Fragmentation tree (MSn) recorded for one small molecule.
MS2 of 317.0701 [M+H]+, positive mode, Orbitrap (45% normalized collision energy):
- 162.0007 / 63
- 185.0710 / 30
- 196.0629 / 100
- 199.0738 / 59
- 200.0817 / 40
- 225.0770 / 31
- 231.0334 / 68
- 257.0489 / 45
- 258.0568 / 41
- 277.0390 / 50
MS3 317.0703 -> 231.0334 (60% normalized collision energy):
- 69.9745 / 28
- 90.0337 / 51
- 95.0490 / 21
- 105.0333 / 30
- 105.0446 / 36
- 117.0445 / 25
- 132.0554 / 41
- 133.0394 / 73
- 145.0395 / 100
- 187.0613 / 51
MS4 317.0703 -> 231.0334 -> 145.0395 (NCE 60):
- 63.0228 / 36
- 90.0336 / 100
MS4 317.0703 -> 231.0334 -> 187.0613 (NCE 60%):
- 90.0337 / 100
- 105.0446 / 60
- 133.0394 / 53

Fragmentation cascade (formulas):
C14H13N4O3S+ -(C4H6O2)-> C10H7N4OS+ -(CS)-> C9H7N4O+
Q: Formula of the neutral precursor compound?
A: C14H12N4O3S
Q: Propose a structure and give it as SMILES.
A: S(CC(=O)O)c1nnc2n(CC=C)c(=O)c3ccccc3n12
